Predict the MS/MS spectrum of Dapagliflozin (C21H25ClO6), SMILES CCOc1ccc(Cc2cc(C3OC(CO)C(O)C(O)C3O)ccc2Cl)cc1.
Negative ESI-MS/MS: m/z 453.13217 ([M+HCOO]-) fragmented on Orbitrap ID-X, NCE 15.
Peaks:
(44.99771,100)
(329.09351,6) "C19H18ClO3-"
(407.12553,15) "C21H24ClO6-"
(453.13111,10)
